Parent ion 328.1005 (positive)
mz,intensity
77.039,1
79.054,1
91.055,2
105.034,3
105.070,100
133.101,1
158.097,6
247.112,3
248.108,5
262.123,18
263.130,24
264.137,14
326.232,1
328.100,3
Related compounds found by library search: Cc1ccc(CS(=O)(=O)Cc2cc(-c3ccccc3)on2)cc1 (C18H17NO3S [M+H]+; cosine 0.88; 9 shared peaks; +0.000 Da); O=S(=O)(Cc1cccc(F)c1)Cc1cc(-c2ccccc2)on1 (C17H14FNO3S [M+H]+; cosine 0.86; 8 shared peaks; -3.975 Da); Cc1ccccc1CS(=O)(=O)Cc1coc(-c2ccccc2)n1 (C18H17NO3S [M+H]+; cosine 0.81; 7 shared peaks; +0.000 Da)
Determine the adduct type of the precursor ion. [M+H]+
Monoisotopic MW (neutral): 327.0929
Give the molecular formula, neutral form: C18H17NO3S
Interpreted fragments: 105.070 C8H9+
Assigned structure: Cc1cccc(CS(=O)(=O)Cc2cc(-c3ccccc3)on2)c1
Substance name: 3-{[(3-methylphenyl)methanesulfonyl]methyl}-5-phenyl-1,2-oxazole
MS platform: Bruker timsTOF Pro 2
CE: 20 eV
Collision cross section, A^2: 171.8
